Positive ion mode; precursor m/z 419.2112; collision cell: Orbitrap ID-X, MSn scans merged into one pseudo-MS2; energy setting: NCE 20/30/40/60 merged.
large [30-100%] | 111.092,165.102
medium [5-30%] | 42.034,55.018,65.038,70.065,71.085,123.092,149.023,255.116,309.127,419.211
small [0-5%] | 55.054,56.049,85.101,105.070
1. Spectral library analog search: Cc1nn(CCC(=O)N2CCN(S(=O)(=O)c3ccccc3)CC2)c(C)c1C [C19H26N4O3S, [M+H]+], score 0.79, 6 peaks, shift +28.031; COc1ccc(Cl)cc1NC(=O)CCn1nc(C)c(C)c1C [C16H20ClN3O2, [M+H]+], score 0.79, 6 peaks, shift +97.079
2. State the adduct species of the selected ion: [M+H]+
3. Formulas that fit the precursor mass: C20H38Cl2F2S (0.0 ppm), C21H30N4O3S (+0.1 ppm), C16H33F2N2O6P (-1.2 ppm), C15H36Cl2N6OS (-2.2 ppm), C15H33Cl2FN6O2 (+3.1 ppm); 60 CHNOPSFCl formulas within 5 ppm
4. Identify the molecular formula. C21H30N4O3S
5. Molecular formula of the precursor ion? C21H31N4O3S+
6. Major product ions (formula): 165.102 C9H13N2O+, 123.092 C7H11N2+, 111.092 C6H11N2+, 55.018 C3H3O+, 42.034 C2H4N+
7. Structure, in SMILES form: Cc1ccc(S(=O)(=O)N2CCN(C(=O)CCn3nc(C)c(C)c3C)CC2)cc1C
